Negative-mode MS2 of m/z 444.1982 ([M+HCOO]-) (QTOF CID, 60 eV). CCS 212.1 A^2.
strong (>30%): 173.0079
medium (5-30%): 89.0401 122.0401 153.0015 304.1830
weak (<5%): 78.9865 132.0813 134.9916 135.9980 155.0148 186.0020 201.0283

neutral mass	399.1992
formula	C19H30FN3O3S
fragments	304.1830 C17H23FN3O-, 173.0079 C7H6FO2S-, 153.0015 C7H5O2S-
groups	sulfone; tertiary amine; urea; benzene ring; piperidine; aryl fluoride
smiles	CC(NC(=O)NC1CCN(C(C)(C)C)CC1)c1ccc(S(C)(=O)=O)c(F)c1
